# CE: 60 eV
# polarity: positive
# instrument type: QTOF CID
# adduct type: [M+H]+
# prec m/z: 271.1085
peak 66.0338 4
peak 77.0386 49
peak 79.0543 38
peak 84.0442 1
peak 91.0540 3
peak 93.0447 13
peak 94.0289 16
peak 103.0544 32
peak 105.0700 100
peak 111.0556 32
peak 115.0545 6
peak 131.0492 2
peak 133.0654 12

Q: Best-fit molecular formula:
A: C15H14N2O3
Q: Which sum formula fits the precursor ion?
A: C15H15N2O3+
Q: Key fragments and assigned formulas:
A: 105.0700 C8H9+; 79.0543 C6H7+; 77.0386 C6H5+
Q: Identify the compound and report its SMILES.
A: C1(C(=O)Nc2ncccc2O)CCOc2ccccc21
